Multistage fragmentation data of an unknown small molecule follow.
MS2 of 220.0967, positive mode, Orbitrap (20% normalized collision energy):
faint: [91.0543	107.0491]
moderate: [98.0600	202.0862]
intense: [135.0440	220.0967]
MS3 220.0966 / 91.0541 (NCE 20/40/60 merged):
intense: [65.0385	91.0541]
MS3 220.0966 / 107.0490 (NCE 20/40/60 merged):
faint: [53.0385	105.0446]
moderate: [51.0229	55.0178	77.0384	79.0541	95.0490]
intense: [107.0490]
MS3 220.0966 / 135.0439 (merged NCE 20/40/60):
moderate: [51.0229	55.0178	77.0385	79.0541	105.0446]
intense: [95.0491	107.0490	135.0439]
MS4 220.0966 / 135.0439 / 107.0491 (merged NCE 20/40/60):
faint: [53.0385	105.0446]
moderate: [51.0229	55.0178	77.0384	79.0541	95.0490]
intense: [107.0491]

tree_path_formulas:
C12H14NO3+, minus C5H7NO3 gives C7H7+
C12H14NO3+, minus C5H7NO2 gives C7H7O+
C12H14NO3+, minus C4H7NO gives C8H7O2+, minus CO gives C7H7O+
Precursor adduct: [M+H]+
Molecular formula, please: C12H13NO3
Structure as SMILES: O=C(O)c1ccc(CN2CCCC2=O)cc1
Record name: 4-[(2-oxopyrrolidin-1-yl)methyl]benzoic Acid
